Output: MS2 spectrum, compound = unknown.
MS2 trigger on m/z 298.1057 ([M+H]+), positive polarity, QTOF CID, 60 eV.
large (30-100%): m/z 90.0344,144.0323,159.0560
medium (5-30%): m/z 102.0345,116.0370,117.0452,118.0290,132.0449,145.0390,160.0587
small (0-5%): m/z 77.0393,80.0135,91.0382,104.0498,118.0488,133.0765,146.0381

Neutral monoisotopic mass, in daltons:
297.0974
Precursor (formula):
C13H12N7O2+
Which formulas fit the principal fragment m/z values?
118.0290 C7H4NO+; 102.0345 C7H4N+; 90.0344 C6H4N+; 80.0135 C4H2NO+; 77.0393 C6H5+
Annotation, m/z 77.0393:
C6H5+
Q: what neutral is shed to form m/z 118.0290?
C6H8N6O
Key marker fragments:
77.0393 = phenyl
MolecularFormula:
C13H11N7O2
Sum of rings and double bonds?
12
Detected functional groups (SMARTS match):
amide; benzene ring
Any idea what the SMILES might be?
Cn1nnnc1-c1cccc(NC(=O)c2ccc(=O)[nH]n2)c1
